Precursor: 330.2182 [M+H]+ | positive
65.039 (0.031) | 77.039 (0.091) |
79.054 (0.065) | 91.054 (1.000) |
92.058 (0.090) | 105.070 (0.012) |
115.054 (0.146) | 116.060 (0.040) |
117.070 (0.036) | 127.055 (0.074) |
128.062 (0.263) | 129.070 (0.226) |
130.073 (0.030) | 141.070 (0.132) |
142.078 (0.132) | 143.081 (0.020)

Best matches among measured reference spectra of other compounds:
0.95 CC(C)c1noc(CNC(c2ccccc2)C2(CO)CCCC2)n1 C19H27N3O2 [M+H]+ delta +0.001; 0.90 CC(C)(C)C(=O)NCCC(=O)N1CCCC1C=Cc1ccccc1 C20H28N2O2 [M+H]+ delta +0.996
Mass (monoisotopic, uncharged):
329.2103
Provide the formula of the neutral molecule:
C19H27N3O2
Label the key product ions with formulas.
129.070 C10H9+; 128.062 C10H8+; 91.054 C7H7+
Diagnostic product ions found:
91.054 = benzyl/tropylium, 77.039 = phenyl
Notes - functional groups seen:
alcohol, secondary amine, benzene ring
Compound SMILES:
CC(C)(C)c1nc(CNC(c2ccccc2)C2(CO)CCC2)no1
MS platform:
Bruker timsTOF Pro 2
CE:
60 eV
CCS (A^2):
184.8
